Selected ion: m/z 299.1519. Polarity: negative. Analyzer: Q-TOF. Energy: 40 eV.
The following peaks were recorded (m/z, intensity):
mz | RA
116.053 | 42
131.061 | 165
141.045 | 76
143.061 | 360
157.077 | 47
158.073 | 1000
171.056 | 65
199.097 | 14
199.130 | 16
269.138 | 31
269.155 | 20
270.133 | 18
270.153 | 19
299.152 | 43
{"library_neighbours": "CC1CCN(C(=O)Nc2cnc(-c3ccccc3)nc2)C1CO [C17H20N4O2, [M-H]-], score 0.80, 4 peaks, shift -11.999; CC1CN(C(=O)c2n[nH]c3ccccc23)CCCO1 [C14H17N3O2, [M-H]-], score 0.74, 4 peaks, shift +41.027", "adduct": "[M-H]-", "candidate_formulas": "C8H22ClFN8O (+0.9 ppm), C16H20N4O2 (+1.8 ppm), C15H24O6 (+6.3 ppm), C9H17FN10O (+7.0 ppm), C9H25FN6S2 (+8.5 ppm); 26 CHNOPSFCl formulas within 10 ppm", "formula": "C16H20N4O2", "fragments": "158.073 C9H8N3-, 143.061 C9H7N2-, 131.061 C8H7N2-", "rdbe": "9", "smiles": "Cc1cccc2c(NC3CCCN(CCO)C3=O)ncnc12"}
